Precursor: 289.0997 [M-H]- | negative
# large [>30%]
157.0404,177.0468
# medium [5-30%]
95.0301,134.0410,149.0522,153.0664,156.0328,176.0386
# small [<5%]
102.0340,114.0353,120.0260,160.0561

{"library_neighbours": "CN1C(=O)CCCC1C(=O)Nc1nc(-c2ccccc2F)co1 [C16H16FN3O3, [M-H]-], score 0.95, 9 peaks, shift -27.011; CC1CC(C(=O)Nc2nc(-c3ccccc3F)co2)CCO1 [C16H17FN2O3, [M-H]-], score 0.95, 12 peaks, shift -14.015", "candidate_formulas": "C15H15FN2O3 (+1.1 ppm), C9H21Cl2FN4O (-2.3 ppm), C10H19ClN6S (-3.7 ppm), C18H14N2O2 (+5.0 ppm), C8H18N8S2 (-9.0 ppm); 41 CHNOPSFCl formulas within 10 ppm", "formula": "C15H15FN2O3", "precursor_ion": "C15H14FN2O3-", "rdbe": "9", "smiles": "C1CC(C(=O)Nc2nc(-c3ccccc3F)co2)CCO1", "instrument": "Bruker timsTOF Pro 2", "collision_energy": "40 eV", "ccs": "171.9"}
